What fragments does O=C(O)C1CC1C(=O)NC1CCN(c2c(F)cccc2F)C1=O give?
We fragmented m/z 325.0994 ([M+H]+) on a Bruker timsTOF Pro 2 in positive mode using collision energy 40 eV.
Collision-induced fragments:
85.028, 4 "C4H5O2+"; 95.029, 3 "C6H4F+"; 113.024, 16 "C5H5O3+"; 140.031, 18 "C7H4F2N+"; 142.047, 100 "C7H6F2N+"; 168.063, 10 "C9H8F2N+"
196.057, 27 "C10H8F2NO+"; 213.084, 3 "C10H11F2N2O+"
